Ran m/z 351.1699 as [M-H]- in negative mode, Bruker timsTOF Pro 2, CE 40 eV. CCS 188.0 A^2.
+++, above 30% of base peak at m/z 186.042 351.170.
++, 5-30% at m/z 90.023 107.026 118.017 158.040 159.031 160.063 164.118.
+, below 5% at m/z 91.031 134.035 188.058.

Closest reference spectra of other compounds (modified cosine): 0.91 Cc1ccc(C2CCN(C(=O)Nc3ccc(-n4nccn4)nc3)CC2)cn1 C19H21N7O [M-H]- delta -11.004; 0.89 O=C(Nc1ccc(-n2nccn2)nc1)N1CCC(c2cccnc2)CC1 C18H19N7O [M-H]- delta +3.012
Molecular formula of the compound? C17H20N8O
Note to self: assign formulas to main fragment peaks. 188.058 C8H6N5O-; 186.042 C8H4N5O-; 164.118 C9H14N3-; 160.063 C7H6N5-; 91.031 C5H3N2-; 90.023 C5H2N2-
IHD? 12
Best-matching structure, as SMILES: n1(C)cc(CC2CCN(C(=O)Nc3ccc(-n4nccn4)nc3)C2)cn1
Name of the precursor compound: 3-[(1-methyl-1H-pyrazol-4-yl)methyl]-N-[6-(2H-1,2,3-triazol-2-yl)pyridin-3-yl]pyrrolidine-1-carboxamide
